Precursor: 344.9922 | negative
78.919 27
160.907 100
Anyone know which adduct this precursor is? [M-H]-. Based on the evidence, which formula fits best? C12H15BrN2O3S. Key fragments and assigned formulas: 160.907 C4H2BrS-; 78.919 Br-. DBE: 6. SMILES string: O=C(NCCC(=O)N1CCOCC1)c1cc(Br)cs1. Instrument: Bruker timsTOF Pro 2. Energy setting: 40 eV. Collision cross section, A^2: 171.3.
